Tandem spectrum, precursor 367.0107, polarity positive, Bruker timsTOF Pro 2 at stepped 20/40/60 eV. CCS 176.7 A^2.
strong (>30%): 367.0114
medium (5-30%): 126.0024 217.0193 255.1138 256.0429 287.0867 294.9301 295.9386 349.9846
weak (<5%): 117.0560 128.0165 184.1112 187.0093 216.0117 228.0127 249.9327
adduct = [M+H]+
neutral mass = 366.0038
formula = C15H15BrN2O2S
smiles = c1c(Br)ccc2c1OC(C)(C)CN2C(=O)c1csnc1C
